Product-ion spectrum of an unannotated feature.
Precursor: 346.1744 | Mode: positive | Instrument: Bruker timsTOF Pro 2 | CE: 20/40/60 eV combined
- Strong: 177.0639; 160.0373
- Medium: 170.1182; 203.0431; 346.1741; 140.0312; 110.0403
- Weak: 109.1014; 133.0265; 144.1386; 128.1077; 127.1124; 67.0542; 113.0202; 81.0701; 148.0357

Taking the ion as [M+H]+, the neutral mass is 346.1744 - 1.0073 = 345.1671 Da.
For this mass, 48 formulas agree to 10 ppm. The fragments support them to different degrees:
C16H22F3N3O2 +2.1 ppm, 99%
C14H19N9O2 +2.8 ppm, 96%
C14H27N5OS2 +4.1 ppm, 89%
C13H23N5O6 +6.6 ppm, 96%
C15H24FN3O5 -8.3 ppm, 93%
Flag: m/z 110.0403 has no C14H19N9O2-derived formula; C16H22F3N3O2 gives C6H5FN+.
C16H22F3N3O2 was retained as the molecular formula: +2.1 ppm, RDBE 6, best fragment agreement.
Fragment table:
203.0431 C8H6F3N2O+, loss of C8H17NO
177.0639 C7H8F3N2+, loss of C9H15NO2
170.1182 C9H16NO2+, loss of C7H7F3N2
160.0373 C7H5F3N+, loss of C9H18N2O2
140.0312 C7H4F2N+, loss of C9H19FN2O2
Note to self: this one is FC(F)(F)c1cccc(CNC(=O)NCC2CCOC(C)(C)C2)n1, C16H22F3N3O2.
